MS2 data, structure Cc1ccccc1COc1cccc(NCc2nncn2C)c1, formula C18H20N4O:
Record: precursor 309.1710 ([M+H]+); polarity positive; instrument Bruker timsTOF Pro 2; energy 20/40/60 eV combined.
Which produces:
tall [> 30 %]: 84.0559; 105.0707
medium [5–30 %]: 77.0387; 122.0610; 226.1231; 309.1712
short [≤ 5 %]: 79.0545; 93.0579; 103.0548; 121.0532
